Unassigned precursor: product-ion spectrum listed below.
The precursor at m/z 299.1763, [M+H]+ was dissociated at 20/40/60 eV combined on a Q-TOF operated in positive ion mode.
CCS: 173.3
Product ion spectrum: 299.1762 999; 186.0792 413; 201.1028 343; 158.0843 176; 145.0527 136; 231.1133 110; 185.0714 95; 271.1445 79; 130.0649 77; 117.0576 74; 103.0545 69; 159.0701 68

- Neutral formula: C18H22N2O2
- Write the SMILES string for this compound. COc1cccc2c(N3CCOC(C4CCC4)C3)nccc12
